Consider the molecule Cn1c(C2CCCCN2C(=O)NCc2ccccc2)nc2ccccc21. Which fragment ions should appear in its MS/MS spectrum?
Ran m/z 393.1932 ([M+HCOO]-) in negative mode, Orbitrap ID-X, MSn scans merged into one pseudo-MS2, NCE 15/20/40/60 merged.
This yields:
44.9976 100 / 131.0612 13 (C8H7N2-) / 347.1872 10 (C21H23N4O-) / 132.0457 4 (C8H6NO-) / 104.0508 3 (C7H6N-)
